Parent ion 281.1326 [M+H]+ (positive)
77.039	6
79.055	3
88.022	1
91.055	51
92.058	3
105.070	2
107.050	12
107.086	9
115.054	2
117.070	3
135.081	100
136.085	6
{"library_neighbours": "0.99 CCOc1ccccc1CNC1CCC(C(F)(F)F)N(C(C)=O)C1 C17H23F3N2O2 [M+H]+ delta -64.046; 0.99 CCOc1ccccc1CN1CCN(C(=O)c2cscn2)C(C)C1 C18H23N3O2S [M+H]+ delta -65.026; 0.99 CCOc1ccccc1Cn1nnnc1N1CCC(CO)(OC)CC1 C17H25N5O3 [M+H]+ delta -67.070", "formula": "C14H20N2O2S", "fragments": "135.081 C9H11O+; 107.086 C8H11+; 107.050 C7H7O+; 91.055 C7H7+; 77.039 C6H5+", "smiles": "CCOc1ccccc1CN(C)C(=O)C1CSCN1", "name": "N-[(2-ethoxyphenyl)methyl]-N-methyl-1,3-thiazolidine-4-carboxamide", "instrument": "Bruker timsTOF Pro 2", "collision_energy": "20/40/60 eV combined", "ccs": "163.6"}
